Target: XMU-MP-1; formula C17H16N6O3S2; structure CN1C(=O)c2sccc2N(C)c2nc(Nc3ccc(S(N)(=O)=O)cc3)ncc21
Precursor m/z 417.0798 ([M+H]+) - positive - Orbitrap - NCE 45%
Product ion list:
119.085 3
120.089 3
206.038 3 C9H8N3OS+
220.054 100
232.029 2 C9H6N5OS+
321.068 3 C16H11N5OS+
336.092 6 C17H14N5OS+
390.070 8 C16H16N5O3S2+
402.058 3 C16H14N6O3S2+
417.081 8 C17H17N6O3S2+
